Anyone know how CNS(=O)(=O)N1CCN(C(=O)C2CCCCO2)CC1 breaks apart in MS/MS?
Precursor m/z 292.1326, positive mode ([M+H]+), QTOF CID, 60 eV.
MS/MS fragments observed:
**INTENSE (30-100%)** 87.093 [C4H11N2+] 85.066 [C5H9O+]
**MODERATE (5-30%)** 96.083 83.086 83.062 [C4H7N2+] 67.054 [C5H7+]
**FAINT (0-5%)** 95.050 [C6H7O+] 84.069 [C4H8N2+]
